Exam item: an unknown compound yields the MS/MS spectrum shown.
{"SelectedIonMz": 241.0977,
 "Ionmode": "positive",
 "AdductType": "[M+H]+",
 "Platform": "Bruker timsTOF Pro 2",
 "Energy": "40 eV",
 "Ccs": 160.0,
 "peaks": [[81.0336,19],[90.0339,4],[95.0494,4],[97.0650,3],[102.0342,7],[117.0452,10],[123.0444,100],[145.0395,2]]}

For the [M+H]+ case the neutral comes to 241.0977 - 1.0073 = 240.0904 Da.
Accurate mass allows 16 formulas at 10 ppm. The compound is C14H12N2O2 (+2.3 ppm, 10 rings plus double bonds).
The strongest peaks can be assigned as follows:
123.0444 C7H7O2+, loss of C7H6N2
117.0452 C7H5N2+, loss of C7H8O2
102.0342 C7H4N+, loss of C7H9NO2
95.0494 C6H7O+, loss of C8H6N2O
81.0336 C5H5O+, loss of C9H8N2O
Cleavage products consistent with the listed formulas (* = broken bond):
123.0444 *C(=O)c1cc(C)oc1C
117.0452 *Nc1cccc(C#N)c1
102.0342 *c1cccc(C#N)c1
95.0494 *c1cc(C)oc1C
Compound: Cc1cc(C(=O)Nc2cccc(C#N)c2)c(C)o1; Formula: C14H12N2O2
